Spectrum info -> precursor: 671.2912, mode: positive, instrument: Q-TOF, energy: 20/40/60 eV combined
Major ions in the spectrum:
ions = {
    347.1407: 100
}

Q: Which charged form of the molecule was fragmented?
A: [2M+Na]+
Q: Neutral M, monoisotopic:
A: 324.1508
Q: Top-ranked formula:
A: C16H24N2O3S
Q: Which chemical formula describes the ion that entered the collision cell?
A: C32H48N4NaO6S2+
